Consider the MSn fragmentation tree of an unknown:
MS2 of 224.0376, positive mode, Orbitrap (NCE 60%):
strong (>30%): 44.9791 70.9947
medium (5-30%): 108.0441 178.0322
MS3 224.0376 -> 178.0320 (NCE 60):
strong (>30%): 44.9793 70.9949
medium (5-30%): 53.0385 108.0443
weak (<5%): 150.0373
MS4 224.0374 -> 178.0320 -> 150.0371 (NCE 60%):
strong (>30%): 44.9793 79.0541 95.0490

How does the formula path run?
C10H10NO3S+ -(CH2O2)-> C9H8NOS+ -(CO)-> C8H8NS+
Which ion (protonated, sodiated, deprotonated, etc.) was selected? [M+H]+. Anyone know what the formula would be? C10H9NO3S. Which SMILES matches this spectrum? Cc1ccc(-c2nc(CC(=O)O)cs2)o1.
